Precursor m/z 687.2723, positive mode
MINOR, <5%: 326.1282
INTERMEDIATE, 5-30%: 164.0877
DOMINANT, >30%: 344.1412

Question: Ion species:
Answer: [2M+H]+
Question: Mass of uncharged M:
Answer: 343.1332
Question: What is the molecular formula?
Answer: C18H18FN3O3
Question: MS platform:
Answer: Bruker timsTOF Pro 2
Question: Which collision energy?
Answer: 40 eV
Question: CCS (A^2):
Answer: 245.6
